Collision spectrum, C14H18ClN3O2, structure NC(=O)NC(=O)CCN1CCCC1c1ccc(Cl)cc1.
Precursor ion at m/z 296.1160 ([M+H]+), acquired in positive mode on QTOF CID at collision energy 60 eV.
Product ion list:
strong (>30%): 115.055 [C9H7+] 125.016 [C7H6Cl+] 128.063 [C10H8+] 129.070 [C10H9+] 130.078 [C10H10+]
medium (5-30%): 89.039 [C7H5+] 127.055 [C10H7+] 165.047 [C10H10Cl+]
weak (<5%): 98.999 137.016 [C8H6Cl+]
Collision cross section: 166.3
